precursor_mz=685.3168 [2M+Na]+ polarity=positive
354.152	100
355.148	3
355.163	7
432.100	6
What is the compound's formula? C16H21N5O3
MS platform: Bruker timsTOF Pro 2
Collision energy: 20 eV
CCS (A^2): 247.2
